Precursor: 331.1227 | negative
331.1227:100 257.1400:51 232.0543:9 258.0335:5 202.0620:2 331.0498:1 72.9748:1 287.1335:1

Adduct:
[M-H]-
Computed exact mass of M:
332.1307
From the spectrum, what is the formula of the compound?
C16H20N4O2S
Exercise: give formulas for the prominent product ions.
258.0335 C12H8N3O2S-; 232.0543 C11H10N3OS-
Write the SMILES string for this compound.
C(=O)(CSc1nc(=O)c(-c2ccccc2)c(N)[nH]1)NC(C)(C)C
Which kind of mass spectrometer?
Orbitrap ID-X
Collision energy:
20% (normalized)
